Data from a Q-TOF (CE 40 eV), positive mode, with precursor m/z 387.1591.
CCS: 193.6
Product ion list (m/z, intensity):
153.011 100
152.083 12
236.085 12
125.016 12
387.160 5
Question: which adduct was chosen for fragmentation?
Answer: [M+H]+
Question: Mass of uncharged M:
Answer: 386.1510
Question: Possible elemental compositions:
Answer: C14H27FN2O7S (-1.2 ppm), C20H23ClN4O2 (+2.3 ppm), C20H22F4O3 (+3.4 ppm); 111 CHNOPSFCl formulas within 10 ppm
Question: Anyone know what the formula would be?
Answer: C20H23ClN4O2
Question: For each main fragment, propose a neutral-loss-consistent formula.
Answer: 236.085 C13H15ClNO+; 153.011 C8H6ClO+; 152.083 C7H10N3O+; 125.016 C7H6Cl+
Question: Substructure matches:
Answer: amide; benzene ring; piperidine; aryl chloride
Question: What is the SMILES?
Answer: C1CN(c2cnn(C3CCCN(C(=O)c4cc(Cl)ccc4C)C3)c(=O)c2)C1
Question: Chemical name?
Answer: 5-(azetidin-1-yl)-2-[1-(5-chloro-2-methylbenzoyl)piperidin-3-yl]-2,3-dihydropyridazin-3-one
